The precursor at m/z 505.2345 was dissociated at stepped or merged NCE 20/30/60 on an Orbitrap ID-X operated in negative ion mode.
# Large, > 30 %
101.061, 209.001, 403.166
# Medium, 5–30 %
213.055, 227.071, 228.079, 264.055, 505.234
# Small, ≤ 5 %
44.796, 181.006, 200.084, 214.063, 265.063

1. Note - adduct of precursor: [M-H]-
2. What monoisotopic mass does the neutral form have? 506.2435
3. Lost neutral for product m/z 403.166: C5H10O2
4. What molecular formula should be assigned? C28H39ClO6
5. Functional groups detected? ester; ketone; aldehyde; phenol; benzene ring; aryl chloride
6. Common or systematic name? Cylindrol A4
7. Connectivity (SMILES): CC(=CCc1c(O)c(Cl)c(C)c(C=O)c1O)C(CC1(C)C(C)CCC(=O)C1C)OC(=O)CC(C)C
8. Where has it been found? Thelonectria lucida
